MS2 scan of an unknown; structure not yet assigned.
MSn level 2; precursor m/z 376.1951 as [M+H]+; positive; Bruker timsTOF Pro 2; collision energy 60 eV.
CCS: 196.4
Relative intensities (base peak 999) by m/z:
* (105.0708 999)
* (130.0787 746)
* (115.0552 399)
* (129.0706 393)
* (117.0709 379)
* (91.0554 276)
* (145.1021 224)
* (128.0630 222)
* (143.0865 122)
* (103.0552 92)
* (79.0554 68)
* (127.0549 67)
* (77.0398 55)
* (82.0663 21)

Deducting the [M+H]+ adduct from the precursor gives 376.1951 - 1.0073 = 375.1878 Da.
Formula: C21H29NO3S, +2.7 ppm, RDBE 8 (one of 57 candidates at 10 ppm).
What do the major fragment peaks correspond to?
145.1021 C11H13+, loss of C10H17NO3S
130.0787 C10H10+, loss of C11H20NO3S
129.0706 C10H9+, loss of C11H21NO3S
117.0709 C9H9+, loss of C12H21NO3S
115.0552 C9H7+, loss of C12H23NO3S
105.0708 C8H9+, loss of C13H21NO3S
91.0554 C7H7+, loss of C14H23NO3S; benzyl/tropylium
These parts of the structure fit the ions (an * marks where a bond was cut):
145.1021 *C1CC(c2ccccc2C)C1
130.0787 *c1ccccc1C1CC(*)C1
129.0706 *c1ccccc1C1CC(*)C1
105.0708 *C(*)c1ccccc1C
Answer: C21H29NO3S, Cc1ccccc1C1CC(N(C(=O)CS(=O)(=O)C2CCCC2)C2CC2)C1
